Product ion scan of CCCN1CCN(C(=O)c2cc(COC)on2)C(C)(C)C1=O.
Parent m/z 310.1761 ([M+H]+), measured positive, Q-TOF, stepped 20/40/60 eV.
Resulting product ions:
224.140	100 C11H18N3O2+
154.123	34 C9H16NO+
183.077	24 C8H11N2O3+
225.132	22
112.076	10 C6H10NO+
310.177	10 C15H24N3O4+
140.035	10 C6H6NO3+
86.097	7 C5H12N+
282.182	7 C14H24N3O3+
139.051	6 C6H7N2O2+
240.135	6 C11H18N3O3+
182.093	5 C8H12N3O2+
